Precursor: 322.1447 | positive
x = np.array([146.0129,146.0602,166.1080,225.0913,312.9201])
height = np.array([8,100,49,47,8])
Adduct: [M+H-NH3]+
Neutral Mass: 338.1630
Candidate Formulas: C11H24FN6O3P (+2.4 ppm), C20H22N2O3 (+2.8 ppm), C18H24F2N2S (+3.4 ppm); 46 CHNOPSFCl formulas within 10 ppm
Formula: C20H22N2O3
Precursor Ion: C20H20NO3+
Fragments: 225.0913 C15H13O2+, 146.0602 C9H8NO+
Rdbe: 11
Smiles: CC(Oc1ccc(C(=O)N2CCCC2C(N)=O)cc1)c1ccccc1
Instrument: Bruker timsTOF Pro 2
Collision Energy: 20 eV
Ccs: 189.3
